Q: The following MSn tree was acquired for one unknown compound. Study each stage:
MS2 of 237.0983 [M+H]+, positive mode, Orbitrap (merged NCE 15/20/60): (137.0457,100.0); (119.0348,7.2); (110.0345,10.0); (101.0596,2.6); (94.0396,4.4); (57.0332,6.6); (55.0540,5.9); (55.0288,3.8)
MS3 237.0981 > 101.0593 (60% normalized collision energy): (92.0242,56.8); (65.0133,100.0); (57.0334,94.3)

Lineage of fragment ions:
C10H13N4O3+ -(C5H4N4O)-> C5H9O2+
{"formula": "C10H12N4O3", "smiles": "O=c1nc[nH]c2c1ncn2C1CCC(CO)O1", "name": "didanosine"}
